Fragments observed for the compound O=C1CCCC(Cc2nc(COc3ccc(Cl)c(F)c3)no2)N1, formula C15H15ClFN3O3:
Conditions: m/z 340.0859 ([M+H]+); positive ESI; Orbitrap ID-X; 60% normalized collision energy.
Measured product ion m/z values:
mz,intensity
55.0176,98
55.0540,9
70.0648,39
98.0598,100
138.0348,5
156.9961,2
159.9960,2
165.0459,5
166.0537,11
183.9962,3
209.0672,2
